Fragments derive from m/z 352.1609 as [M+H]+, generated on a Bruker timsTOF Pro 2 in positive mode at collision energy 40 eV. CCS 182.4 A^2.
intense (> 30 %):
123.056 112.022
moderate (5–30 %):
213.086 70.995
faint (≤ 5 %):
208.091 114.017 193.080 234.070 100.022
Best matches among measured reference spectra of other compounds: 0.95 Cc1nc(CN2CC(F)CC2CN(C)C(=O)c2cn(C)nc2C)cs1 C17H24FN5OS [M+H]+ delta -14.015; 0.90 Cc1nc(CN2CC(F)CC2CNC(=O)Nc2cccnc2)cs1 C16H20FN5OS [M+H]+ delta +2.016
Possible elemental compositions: C16H22FN5OS (+2.0 ppm), C21H19F2N3 (-3.1 ppm), C15H24ClF2N3O2 (+3.2 ppm), C11H25N7O2S2 (+7.1 ppm), C9H23F2N5O7 (-8.3 ppm); 51 CHNOPSFCl formulas within 10 ppm
Deduce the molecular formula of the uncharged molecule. C16H22FN5OS
Which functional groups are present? amide; tertiary amine; pyrrolidine; pyrazole; thiazole
Predicted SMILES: Cc1nc(CN2CC(F)CC2CNC(=O)c2cn(C)nc2C)cs1
